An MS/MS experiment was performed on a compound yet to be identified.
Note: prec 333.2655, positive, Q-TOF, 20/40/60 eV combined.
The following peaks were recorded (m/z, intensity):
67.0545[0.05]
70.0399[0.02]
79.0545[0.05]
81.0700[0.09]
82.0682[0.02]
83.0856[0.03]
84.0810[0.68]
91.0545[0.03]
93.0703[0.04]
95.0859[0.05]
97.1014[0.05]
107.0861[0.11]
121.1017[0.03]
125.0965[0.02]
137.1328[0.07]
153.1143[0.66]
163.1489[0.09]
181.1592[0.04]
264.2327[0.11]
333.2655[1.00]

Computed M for [M+H]+: 333.2655 - 1.0073 = 332.2582
Candidate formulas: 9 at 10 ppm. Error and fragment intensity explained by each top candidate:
C16H33FN4O2 -1.6 ppm, 54%
C19H32N4O +1.8 ppm, 99%
C12H29FN10 +6.5 ppm, 90%
C16H36N4OS -8.3 ppm, 50%
Scoring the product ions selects C19H32N4O (mass error +1.8 ppm, RDBE 6).
Fragment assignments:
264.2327 C17H30NO+, loss of C2H3N3
163.1489 C12H19+, loss of C7H14N4O
153.1143 C7H13N4+, loss of C12H20O
137.1328 C10H17+, loss of C9H16N4O
107.0861 C8H11+, loss of C11H22N4O
84.0810 C5H10N+, loss of C14H23N3O; tetrahydropyridinium (piperidine type)
81.0700 C6H9+, loss of C13H24N4O
Substructures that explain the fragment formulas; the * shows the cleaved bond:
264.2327 *C1CCN(C(=O)CC2CCC(C(C)(C)C)CC2)CC1
153.1143 *N1CCC(n2cncn2)CC1
137.1328 *C1CCC(C(C)(C)C)CC1
84.0810 *C1CCN(*)CC1
Record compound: 2-(4-tert-butylcyclohexyl)-1-[4-(1H-1,2,4-triazol-1-yl)piperidin-1-yl]ethan-1-one [C19H32N4O] C1(n2cncn2)CCN(C(=O)CC2CCC(C(C)(C)C)CC2)CC1
